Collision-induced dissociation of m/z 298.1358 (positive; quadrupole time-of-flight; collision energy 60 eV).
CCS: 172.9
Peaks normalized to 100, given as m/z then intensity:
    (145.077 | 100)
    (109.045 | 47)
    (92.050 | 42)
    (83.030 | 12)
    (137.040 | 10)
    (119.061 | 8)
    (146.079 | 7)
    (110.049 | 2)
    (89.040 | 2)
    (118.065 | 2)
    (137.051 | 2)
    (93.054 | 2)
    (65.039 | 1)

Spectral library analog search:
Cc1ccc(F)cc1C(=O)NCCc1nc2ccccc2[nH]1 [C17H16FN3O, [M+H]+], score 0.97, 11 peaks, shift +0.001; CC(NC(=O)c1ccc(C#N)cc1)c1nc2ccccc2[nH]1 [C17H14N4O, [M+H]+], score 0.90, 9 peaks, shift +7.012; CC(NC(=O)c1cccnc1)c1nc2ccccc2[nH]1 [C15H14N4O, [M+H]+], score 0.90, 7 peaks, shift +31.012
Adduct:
[M+H]+
Which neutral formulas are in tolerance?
C17H16FN3O (+2.6 ppm), C10H24N3O3PS (+3.1 ppm), C12H22F2NO3P (-6.8 ppm); 25 CHNOPSFCl formulas within 10 ppm
Predicted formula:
C17H16FN3O
Marker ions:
109.045 = fluorobenzyl
What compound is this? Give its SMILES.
Cc1ccc(C(=O)NCCc2nc3ccccc3[nH]2)cc1F
